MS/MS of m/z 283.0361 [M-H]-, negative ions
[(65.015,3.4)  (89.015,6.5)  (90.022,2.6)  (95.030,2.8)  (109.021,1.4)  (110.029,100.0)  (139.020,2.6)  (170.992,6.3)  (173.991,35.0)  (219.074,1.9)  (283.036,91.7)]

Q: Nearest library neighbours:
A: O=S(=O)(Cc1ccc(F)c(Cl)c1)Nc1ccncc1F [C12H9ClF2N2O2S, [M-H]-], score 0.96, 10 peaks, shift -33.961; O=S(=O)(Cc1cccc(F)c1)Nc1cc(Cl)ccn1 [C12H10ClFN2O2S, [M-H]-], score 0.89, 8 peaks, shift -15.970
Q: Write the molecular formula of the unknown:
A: C12H10F2N2O2S
Q: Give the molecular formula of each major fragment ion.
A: 173.991 C5H3FN2O2S-, 170.992 C7H4FO2S-, 89.015 C5HN2-
Q: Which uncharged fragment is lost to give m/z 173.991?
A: C7H6F
Q: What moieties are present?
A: sulfonamide, benzene ring, pyridine, aryl fluoride
Q: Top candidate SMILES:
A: O=S(=O)(Cc1cccc(F)c1)Nc1ccncc1F
Q: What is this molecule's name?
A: 1-(3-fluorophenyl)-N-(3-fluoropyridin-4-yl)methanesulfonamide
Q: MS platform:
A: Bruker timsTOF Pro 2
Q: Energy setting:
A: 20/40/60 eV combined
Q: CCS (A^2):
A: 155.2
